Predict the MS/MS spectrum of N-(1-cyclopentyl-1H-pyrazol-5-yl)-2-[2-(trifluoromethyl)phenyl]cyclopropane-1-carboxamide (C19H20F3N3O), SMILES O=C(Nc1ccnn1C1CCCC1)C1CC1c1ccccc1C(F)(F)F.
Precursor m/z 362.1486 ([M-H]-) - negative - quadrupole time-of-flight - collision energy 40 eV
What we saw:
82.0419 : 1000
211.0380 : 960 "C11H6F3O-"
185.0586 : 714 "C10H8F3-"
125.0402 : 536 "C10H5-"
165.0522 : 417 "C10H7F2-"
145.0464 : 291 "C10H6F-"
362.1488 : 290 "C19H19F3N3O-"
150.1042 : 182 "C8H12N3-"
